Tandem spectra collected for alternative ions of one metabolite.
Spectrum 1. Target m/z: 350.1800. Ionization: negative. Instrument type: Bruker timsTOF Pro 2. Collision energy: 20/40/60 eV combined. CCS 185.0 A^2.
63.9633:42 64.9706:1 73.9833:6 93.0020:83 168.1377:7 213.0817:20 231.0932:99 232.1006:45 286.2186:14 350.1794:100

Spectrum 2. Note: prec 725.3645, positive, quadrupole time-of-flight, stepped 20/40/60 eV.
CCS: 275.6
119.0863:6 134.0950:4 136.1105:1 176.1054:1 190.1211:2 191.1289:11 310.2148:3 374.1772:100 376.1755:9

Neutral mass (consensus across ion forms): 351.1873 from 350.1800 as [M-H]-, 351.1876 from 725.3645 as [2M+Na]+
Which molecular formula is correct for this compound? C19H29NO3S
Which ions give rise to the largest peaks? from the [M-H]- precursor, 232.1006 C10H18NO3S-, 231.0932 C10H17NO3S-, 213.0817 C10H15NO2S-, 93.0020 C2H5O2S-, 63.9633 O2S-
2D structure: Cc1ccc(C)c(CS(=O)(=O)C(C)C(=O)NC2CCC(C)CC2)c1
